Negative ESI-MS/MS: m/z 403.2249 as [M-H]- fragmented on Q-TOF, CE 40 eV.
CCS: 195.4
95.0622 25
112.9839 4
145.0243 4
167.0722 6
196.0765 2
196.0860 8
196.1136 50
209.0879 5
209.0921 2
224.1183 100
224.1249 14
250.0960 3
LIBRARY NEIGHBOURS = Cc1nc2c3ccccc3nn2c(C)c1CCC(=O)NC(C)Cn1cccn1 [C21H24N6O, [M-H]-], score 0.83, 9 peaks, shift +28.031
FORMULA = C23H28N6O
SMILES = c12nc(C)c(CCC(=O)NCCCn3nc(C)cc3C)c(C)n1nc1ccccc12
